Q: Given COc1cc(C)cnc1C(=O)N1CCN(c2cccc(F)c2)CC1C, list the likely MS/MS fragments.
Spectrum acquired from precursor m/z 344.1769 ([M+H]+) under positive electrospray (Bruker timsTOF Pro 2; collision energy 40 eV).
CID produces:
{"mass": [92.050, 122.061, 149.072, 150.056], "relInt": [100.0, 27.1, 2.5, 18.8], "label": ["C6H6N+", "", "", "C8H8NO2+"]}
CCS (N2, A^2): 177.7
